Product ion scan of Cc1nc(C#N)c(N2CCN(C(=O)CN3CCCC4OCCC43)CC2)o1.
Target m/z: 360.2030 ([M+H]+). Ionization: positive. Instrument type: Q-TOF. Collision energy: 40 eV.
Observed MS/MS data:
96.081 3 C6H10N+
97.089 7 C6H11N+
110.097 7 C7H12N+
111.081 10 C7H11O+
112.076 5 C6H10NO+
112.113 4 C7H14N+
122.097 9 C8H12N+
140.108 100 C8H14NO+
205.109 3 C10H13N4O+
330.193 6 C17H24N5O2+
342.194 7 C18H24N5O2+
360.204 4 C18H26N5O3+
CCS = 182.6
